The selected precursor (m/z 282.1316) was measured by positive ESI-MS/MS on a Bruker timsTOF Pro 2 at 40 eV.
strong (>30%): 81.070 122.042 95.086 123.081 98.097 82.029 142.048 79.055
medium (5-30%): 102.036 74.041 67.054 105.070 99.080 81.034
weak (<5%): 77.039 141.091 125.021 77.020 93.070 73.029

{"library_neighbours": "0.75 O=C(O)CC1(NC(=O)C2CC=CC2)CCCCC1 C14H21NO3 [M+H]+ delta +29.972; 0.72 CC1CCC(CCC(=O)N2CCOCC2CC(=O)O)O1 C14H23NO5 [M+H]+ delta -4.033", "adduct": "[M+H]+", "neutral_mass": "281.1239", "candidate_formulas": "C12H18F3NO3 (+1.6 ppm), C18H19NS (+1.8 ppm), C10H18ClF2N5 (+8.7 ppm), C12H24ClNO2S (+9.6 ppm), C18H16FNO (+9.7 ppm); 16 CHNOPSFCl formulas within 10 ppm", "formula": "C12H18F3NO3", "groups": "carboxylic acid; amide; trifluoromethyl", "smiles": "C1CCCCC1(CC(=O)O)NC(=O)CCC(F)(F)F"}
